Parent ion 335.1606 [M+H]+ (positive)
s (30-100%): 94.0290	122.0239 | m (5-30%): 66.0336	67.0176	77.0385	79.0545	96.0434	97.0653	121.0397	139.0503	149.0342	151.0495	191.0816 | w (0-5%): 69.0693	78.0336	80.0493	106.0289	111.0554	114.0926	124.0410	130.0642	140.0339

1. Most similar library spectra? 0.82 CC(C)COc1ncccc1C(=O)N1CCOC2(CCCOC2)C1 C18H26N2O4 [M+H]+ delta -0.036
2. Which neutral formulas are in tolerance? C17H22N2O5 (+1.4 ppm), C14H26ClF3O3 (+3.2 ppm), C10H25ClF2N6S (+4.6 ppm), C12H22F4N2O4 (+5.2 ppm), C12H26Cl2F2N4 (+9.2 ppm); 48 CHNOPSFCl formulas within 10 ppm
3. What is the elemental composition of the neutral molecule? C17H22N2O5
4. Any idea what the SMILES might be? O=C(NC(C(=O)O)C1CCCOC1)c1ccnc(OC2CCC2)c1
5. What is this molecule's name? 2-[(2-cyclobutoxypyridin-4-yl)formamido]-2-(oxan-3-yl)acetic acid
6. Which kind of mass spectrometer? Bruker timsTOF Pro 2
7. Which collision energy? 60 eV
8. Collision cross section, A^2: 184.2
